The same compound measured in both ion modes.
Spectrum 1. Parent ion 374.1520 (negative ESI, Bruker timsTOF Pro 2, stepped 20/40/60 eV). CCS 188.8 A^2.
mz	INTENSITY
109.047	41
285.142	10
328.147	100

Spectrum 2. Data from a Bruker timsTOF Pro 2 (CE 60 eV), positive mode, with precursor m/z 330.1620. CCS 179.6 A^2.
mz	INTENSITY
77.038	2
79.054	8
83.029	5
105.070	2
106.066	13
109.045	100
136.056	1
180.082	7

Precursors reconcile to 329.1538 from 374.1520 as [M+HCOO]-; 329.1547 from 330.1620 as [M+H]+.
Identify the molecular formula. C18H20FN3O2. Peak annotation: from the [M+H]+ precursor, 180.082 C10H11FNO+; 109.045 C7H6F+; 106.066 C7H8N+; 79.054 C6H7+. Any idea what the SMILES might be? NC(=O)C(NCCNC(=O)Cc1cccc(F)c1)c1ccccc1. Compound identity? 2-({2-[2-(3-fluorophenyl)acetamido]ethyl}amino)-2-phenylacetamide.
